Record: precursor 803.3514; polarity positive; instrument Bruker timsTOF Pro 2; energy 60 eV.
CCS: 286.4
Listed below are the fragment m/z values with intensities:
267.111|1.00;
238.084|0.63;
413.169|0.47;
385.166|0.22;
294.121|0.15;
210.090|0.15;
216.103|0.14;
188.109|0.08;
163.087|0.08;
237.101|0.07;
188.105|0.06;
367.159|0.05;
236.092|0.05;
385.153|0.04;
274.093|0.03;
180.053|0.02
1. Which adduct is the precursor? [2M+Na]+
2. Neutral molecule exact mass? 390.1804
3. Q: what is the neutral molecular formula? C21H22N6O2
4. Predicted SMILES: O=C(NCc1nnnn1-c1ccccc1)C1CCCCN1C(=O)c1ccccc1
